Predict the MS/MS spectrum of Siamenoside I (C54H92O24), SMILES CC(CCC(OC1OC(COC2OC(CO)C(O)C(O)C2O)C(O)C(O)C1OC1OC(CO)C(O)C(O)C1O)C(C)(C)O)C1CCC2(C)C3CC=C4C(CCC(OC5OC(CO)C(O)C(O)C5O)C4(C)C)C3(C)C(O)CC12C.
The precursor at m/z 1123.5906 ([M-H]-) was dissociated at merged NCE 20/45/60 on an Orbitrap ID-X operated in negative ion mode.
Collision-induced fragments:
m/z 71.014  100 <C3H3O2->, 89.024  60 <C3H5O3->, 101.024  72 <C4H5O3->.
